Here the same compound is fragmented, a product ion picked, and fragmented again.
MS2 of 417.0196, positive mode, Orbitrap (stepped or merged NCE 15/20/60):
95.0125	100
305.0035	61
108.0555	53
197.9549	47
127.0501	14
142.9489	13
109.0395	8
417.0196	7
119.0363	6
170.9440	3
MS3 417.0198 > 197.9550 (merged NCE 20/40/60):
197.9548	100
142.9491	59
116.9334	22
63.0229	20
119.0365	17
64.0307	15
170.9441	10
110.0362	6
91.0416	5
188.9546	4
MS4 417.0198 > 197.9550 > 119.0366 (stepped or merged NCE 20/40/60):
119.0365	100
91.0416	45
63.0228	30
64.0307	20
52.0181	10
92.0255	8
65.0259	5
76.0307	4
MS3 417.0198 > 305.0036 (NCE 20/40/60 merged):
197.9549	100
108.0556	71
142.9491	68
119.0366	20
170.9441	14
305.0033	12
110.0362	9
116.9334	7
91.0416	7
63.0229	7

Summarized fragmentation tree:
C17H14BrN4O4+ -(C10H9N3O3)-> C7H5BrNO+
C17H14BrN4O4+ -(C5H4O3)-> C12H10BrN4O+
Q: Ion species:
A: [M+H]+
Q: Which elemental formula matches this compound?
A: C17H13BrN4O4
Q: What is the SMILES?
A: Cc1cc(C(=O)NN=Cc2cc(Br)ccc2OC(=O)c2ccco2)n[nH]1
